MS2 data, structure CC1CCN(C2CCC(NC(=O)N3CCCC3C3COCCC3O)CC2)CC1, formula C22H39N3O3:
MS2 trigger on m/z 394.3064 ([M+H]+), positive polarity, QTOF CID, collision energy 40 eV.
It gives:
strong (>30%): 223.1816 [C13H23N2O+]
medium (5-30%): 100.1127 [C6H14N+] 154.1234 [C9H16NO+] 172.1338 [C9H18NO2+] 295.2031 [C16H27N2O3+]
